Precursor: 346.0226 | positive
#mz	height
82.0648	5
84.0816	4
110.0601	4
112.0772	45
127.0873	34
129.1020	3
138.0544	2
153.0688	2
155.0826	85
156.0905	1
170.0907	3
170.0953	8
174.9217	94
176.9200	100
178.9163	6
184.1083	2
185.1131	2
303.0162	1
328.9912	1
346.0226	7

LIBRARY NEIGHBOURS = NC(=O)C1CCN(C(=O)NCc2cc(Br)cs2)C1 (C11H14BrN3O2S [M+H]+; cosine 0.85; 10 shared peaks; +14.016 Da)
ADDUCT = [M+H]+
NEUTRAL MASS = 345.0147
FORMULA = C12H16BrN3O2S
SMILES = NC(=O)C1CCN(C(=O)NCc2cc(Br)cs2)CC1
INSTRUMENT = Bruker timsTOF Pro 2
COLLISION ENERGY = 20 eV
CCS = 167.4
